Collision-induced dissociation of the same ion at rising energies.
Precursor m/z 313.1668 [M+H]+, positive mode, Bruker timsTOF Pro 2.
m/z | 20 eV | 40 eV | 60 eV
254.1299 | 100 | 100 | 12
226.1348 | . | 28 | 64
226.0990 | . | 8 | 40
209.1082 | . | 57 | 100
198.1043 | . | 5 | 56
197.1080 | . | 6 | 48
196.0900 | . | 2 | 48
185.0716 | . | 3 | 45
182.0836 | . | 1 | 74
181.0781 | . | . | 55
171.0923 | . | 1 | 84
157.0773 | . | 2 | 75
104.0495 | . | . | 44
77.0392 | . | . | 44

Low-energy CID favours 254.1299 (C15H16N3O+), whereas high-energy CID favours 209.1082 (C14H13N2+).
Peak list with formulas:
254.1299 C15H16N3O+, 226.1348 C14H16N3+, 226.0990 C13H12N3O+, 209.1082 C14H13N2+, 198.1043 C12H12N3+, 197.1080 C13H13N2+, 185.0716 C11H9N2O+, 182.0836 C12H10N2+
Molecular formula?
C17H20N4O2
What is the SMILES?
CC(=O)N1CCCC(c2nn(-c3ccccc3)cc2C(N)=O)C1
